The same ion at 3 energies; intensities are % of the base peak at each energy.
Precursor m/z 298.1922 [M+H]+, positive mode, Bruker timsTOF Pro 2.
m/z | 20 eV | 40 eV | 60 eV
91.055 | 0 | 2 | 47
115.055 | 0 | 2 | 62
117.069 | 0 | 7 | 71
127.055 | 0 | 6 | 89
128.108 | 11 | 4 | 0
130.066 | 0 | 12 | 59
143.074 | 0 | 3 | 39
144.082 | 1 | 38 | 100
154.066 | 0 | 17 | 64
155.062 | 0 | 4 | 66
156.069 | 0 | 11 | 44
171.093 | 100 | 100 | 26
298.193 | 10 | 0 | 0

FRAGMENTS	171.093 C11H11N2+, 156.069 C10H8N2+, 155.062 C10H7N2+, 154.066 C11H8N+, 128.108 C7H14NO+, 91.055 C7H7+
FORMULA	C18H23N3O
SMILES	Cc1cccc(-c2[nH]ncc2CN2CC(C3CCOC3)C2)c1
